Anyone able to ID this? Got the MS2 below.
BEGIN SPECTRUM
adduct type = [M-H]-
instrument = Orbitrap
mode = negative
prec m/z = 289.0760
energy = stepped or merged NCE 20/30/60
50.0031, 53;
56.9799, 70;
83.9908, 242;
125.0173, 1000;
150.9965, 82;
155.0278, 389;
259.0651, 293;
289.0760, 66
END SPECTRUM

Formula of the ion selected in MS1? C13H13N4O2S-
Which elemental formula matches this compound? C13H14N4O2S
Give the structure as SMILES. O=C(NCc1cccnc1)Nc1nc2c(s1)COCC2
